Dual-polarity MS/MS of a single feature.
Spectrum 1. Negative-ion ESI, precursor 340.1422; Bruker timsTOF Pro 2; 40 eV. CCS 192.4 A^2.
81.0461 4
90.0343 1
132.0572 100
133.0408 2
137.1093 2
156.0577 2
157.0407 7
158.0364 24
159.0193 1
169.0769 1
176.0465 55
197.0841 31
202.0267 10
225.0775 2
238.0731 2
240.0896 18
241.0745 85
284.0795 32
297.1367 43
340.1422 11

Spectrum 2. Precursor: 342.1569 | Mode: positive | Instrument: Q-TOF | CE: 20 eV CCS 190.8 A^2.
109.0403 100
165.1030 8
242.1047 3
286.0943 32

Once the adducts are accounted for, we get 341.1495 from 340.1422 as [M-H]-, 341.1496 from 342.1569 as [M+H]+.
Formula: C17H19N5O3
Fragments: from the [M+H]+ precursor, 286.0943 C13H12N5O3+; 165.1030 C9H13N2O+; 109.0403 C5H5N2O+
Smiles: Cc1cc(C(=O)Nc2cccc(-c3noc(=O)[nH]3)c2)nn1C(C)(C)C
